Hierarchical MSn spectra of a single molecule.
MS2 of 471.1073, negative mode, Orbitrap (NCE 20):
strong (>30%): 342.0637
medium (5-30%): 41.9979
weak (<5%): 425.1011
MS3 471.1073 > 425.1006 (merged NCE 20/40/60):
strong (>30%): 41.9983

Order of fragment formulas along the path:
C22H20ClN4O6- -(CH2O2)-> C21H18ClN4O4-
Adduct	[M+HCOO]-
Formula	C21H19ClN4O4
Class	Quinolines and derivatives / Quinoline carboxamides
Name	Lenvatinib
Smiles	COc1cc2nccc(Oc3ccc(NC(=O)NC4CC4)c(Cl)c3)c2cc1C(N)=O
